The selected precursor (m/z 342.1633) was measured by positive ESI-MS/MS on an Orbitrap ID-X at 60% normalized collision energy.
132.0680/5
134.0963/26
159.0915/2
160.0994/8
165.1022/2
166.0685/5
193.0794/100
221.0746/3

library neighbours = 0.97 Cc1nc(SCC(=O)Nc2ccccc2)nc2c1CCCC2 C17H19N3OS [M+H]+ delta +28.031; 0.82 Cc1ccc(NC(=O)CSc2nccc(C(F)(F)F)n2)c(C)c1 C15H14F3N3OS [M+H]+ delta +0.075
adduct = [M+H]+
formula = C19H23N3OS
fragments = 193.0794 C10H13N2S+, 166.0685 C9H12NS+, 134.0963 C9H12N+, 132.0680 C8H8N2+
smiles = Cc1ccc(C)c(NC(=O)CSc2nc(C)c3c(n2)CCCC3)c1
